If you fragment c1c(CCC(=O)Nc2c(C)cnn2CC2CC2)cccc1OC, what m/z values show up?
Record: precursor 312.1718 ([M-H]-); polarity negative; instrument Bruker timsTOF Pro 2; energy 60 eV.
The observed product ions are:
mz = 79.0298, rel_int = 30, label = C4H3N2-; mz = 81.0457, rel_int = 7, label = C4H5N2-; mz = 92.0276, rel_int = 6; mz = 95.0481, rel_int = 18; mz = 96.0568, rel_int = 88, label = C4H6N3-; mz = 108.0562, rel_int = 11, label = C5H6N3-; mz = 119.0511, rel_int = 100, label = C8H7O-; mz = 122.0363, rel_int = 41, label = C5H4N3O-; mz = 146.0395, rel_int = 4
CCS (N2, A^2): 176.9
